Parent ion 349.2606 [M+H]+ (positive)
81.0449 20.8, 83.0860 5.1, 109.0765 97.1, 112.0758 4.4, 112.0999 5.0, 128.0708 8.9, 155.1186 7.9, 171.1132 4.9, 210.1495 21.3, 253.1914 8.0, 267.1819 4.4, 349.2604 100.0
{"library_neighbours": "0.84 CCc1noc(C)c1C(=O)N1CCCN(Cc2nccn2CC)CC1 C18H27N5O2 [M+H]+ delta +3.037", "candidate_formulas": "C12H32N10S (+0.3 ppm), C16H33FN4O3 (-1.0 ppm), C19H32N4O2 (+2.3 ppm), C14H33ClN8 (+4.7 ppm), C17H31F3N4 (+9.3 ppm); 13 CHNOPSFCl formulas within 10 ppm", "formula": "C19H32N4O2", "rdbe": "6", "groups": "amide; tertiary amine; imidazole", "smiles": "c1(CN2CCCN(C(=O)COC3CCCCC3)CC2)nccn1CC", "instrument": "Bruker timsTOF Pro 2", "collision_energy": "20/40/60 eV combined", "ccs": "185.8"}
